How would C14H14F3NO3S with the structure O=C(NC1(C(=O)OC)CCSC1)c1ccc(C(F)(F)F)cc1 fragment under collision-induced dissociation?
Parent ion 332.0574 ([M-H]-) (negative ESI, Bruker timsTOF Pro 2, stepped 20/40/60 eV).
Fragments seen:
145.027: 117 [C7H4F3-]
191.014: 52
201.994: 107
203.013: 69
254.031: 334
256.041: 513
272.036: 295 [C12H9F3NOS-]
332.058: 999 [C14H13F3NO3S-]
